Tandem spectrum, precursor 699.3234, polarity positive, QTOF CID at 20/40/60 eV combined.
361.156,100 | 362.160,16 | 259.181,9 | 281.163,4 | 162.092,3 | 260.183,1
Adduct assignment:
[2M+Na]+
What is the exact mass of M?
338.1664
What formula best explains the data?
C17H26N2O3S
Formula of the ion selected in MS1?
C34H52N4NaO6S2+
Determine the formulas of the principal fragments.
281.163 C16H22N2NaO+
In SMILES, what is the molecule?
Cc1cc(C(=O)NC2CCCCC2S(C)(=O)=O)c(C)n1C1CC1
